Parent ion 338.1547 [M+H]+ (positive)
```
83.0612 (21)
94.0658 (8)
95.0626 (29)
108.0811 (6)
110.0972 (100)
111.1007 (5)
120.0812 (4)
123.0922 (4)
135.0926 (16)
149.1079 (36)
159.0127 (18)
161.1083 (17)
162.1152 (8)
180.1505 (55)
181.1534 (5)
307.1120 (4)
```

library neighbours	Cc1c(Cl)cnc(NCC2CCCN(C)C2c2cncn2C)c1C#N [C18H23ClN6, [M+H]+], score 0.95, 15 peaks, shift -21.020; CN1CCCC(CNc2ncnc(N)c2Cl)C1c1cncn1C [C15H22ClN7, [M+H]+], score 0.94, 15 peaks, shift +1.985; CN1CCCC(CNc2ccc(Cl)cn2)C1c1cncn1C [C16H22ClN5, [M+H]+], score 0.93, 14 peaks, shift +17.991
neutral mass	337.1470
candidate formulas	C16H21ClFN5 (+1.4 ppm), C9H23F3N5O3P (-4.9 ppm), C11H23F4N3O2S (+8.0 ppm), C18H24ClNO3 (+8.8 ppm); 46 CHNOPSFCl formulas within 10 ppm
formula	C16H21ClFN5
fragments	180.1505 C10H18N3+; 159.0127 C6H5ClFN2+; 149.1079 C9H13N2+; 110.0972 C7H12N+; 108.0811 C7H10N+; 95.0626 C5H7N2+; 94.0658 C6H8N+; 83.0612 C4H7N2+
groups	tertiary amine; pyridine; piperidine; imidazole; aryl fluoride; aryl chloride
smiles	CN1CCCC(CNc2ncc(Cl)cc2F)C1c1cncn1C
instrument	Bruker timsTOF Pro 2
collision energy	40 eV
ccs	178.5
